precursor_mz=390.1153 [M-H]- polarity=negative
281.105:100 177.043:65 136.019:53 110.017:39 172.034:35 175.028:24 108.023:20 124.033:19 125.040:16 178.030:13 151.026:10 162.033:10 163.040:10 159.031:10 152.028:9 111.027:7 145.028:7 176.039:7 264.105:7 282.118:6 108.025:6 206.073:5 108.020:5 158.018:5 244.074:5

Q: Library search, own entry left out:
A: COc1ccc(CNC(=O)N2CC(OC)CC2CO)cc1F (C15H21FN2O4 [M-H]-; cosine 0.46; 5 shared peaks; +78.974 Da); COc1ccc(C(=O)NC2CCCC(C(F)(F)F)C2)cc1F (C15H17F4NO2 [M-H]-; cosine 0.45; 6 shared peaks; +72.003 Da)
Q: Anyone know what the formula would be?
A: C20H19F2NO5
Q: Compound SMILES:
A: COc1ccc(C(=O)N2C(C(=O)O)CCC2c2ccccc2)cc1OC(F)F
Q: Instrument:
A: Bruker timsTOF Pro 2
Q: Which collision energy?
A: 60 eV
Q: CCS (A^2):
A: 187.2
